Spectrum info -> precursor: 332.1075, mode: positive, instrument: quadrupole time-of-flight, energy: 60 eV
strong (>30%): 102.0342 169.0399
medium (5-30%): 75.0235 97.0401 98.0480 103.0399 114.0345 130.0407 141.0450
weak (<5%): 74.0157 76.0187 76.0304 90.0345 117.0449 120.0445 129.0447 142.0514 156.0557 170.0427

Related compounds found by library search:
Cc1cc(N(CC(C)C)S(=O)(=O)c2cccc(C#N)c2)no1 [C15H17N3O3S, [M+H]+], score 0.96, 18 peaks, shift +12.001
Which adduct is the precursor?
[M+H]+
Neutral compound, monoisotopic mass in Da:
331.0991
Formulas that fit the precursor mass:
C11H20F3N3OS2 (+0.7 ppm), C16H17N3O3S (+3.5 ppm), C9H14FN9O2S (+8.2 ppm), C15H16F3NO4 (-8.8 ppm); 66 CHNOPSFCl formulas within 10 ppm
Give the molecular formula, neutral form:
C16H17N3O3S
What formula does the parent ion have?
C16H18N3O3S+
MS2 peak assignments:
102.0342 C7H4N+; 98.0480 C4H6N2O+; 97.0401 C4H5N2O+; 75.0235 C6H3+; 74.0157 C6H2+
Structure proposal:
Cc1cc(N(CC2CCC2)S(=O)(=O)c2cccc(C#N)c2)no1
Name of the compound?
3-cyano-N-(cyclobutylmethyl)-N-(5-methyl-1,2-oxazol-3-yl)benzene-1-sulfonamide
